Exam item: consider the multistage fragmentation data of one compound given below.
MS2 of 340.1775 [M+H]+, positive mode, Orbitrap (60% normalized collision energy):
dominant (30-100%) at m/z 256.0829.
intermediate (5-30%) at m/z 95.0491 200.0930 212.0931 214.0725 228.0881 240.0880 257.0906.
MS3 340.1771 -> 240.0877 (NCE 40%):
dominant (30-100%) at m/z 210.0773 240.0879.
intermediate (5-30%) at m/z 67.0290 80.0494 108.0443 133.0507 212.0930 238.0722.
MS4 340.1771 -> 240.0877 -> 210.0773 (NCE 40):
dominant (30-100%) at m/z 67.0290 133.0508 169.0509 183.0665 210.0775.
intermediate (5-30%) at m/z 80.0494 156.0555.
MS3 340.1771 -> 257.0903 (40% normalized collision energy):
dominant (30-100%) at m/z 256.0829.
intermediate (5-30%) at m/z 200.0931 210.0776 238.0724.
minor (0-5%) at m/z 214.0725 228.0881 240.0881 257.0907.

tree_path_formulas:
C18H22N5O2+ -(C6H12O)-> C12H10N5O+ -(CH2O)-> C11H8N5+
C18H22N5O2+ -(C6H11)-> C12H11N5O2+
Deduce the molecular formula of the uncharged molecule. C18H21N5O2
Name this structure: N-[3-(cyclopentyloxy)-4-methoxyphenyl]-9-methyl-9H-purin-6-amine
Molecular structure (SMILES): COc1ccc(Nc2ncnc3c2ncn3C)cc1OC1CCCC1
